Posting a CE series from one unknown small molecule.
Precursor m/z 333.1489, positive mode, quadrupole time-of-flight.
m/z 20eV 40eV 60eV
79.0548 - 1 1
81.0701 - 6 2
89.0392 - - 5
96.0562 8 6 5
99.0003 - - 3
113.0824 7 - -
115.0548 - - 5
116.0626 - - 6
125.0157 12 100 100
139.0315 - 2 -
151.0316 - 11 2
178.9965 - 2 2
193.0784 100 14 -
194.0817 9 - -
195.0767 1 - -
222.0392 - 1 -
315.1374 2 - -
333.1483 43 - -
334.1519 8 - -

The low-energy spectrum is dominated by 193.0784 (C12H14Cl+), the high-energy spectrum by 125.0157 (C7H6Cl+).
{"adduct": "[M+H]+", "formula": "C17H21ClN4O", "smiles": "c1nc(C(C)NC(=O)C2(c3cccc(Cl)c3)CCCCC2)n[nH]1", "name": "1-(3-chlorophenyl)-N-[1-(1H-1,2,4-triazol-3-yl)ethyl]cyclohexane-1-carboxamide"}
